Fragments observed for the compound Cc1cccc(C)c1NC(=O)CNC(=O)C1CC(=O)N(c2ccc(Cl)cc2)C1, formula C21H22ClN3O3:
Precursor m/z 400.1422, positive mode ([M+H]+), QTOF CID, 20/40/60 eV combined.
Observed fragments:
122.0968 100
140.0271 56
194.0373 25
251.0582 22
279.0539 22
261.1242 13
105.0702 12
222.0318 10
400.1420 9
